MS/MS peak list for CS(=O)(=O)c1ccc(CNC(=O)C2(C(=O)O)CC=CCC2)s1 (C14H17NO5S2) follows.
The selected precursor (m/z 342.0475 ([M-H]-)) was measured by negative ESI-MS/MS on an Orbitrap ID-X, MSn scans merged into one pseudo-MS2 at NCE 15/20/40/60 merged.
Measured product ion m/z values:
ms2 <- data.frame(mz = c(41.998, 56.980, 63.962, 78.985, 109.012, 120.004, 121.012, 134.007, 136.023, 137.007, 162.002, 163.010, 164.017, 184.077, 218.064, 298.057),
  intensity = c(0.071, 0.108, 0.086, 0.111, 0.037, 0.033, 0.062, 0.031, 0.058, 0.020, 0.027, 0.034, 1.000, 0.022, 0.579, 0.022))
